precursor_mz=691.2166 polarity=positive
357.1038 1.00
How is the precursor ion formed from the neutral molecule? [2M+Na]+. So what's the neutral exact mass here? 334.1140. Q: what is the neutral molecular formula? C14H17F3N2O4. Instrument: Bruker timsTOF Pro 2. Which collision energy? 40 eV. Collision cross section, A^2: 241.6.
